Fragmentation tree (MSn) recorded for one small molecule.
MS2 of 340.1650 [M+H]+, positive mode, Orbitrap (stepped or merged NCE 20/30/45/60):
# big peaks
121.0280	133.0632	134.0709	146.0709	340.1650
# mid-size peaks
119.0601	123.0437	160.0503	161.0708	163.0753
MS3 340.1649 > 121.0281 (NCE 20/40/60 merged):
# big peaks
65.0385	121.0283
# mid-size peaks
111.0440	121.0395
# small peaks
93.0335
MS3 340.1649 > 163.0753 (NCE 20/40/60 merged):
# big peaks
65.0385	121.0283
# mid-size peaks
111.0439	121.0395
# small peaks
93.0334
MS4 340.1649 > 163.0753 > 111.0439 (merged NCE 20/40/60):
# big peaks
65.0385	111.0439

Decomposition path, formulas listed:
C19H22N3O3+ -(C12H17N3O)-> C7H5O2+
C19H22N3O3+ -(C9H11N3O)-> C10H11O2+ -(C4H4)-> C6H7O2+
1. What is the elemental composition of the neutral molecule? C19H21N3O3
2. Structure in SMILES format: CCCCOc1cccc(OCC(=O)Nc2nc3ccccc3[nH]2)c1
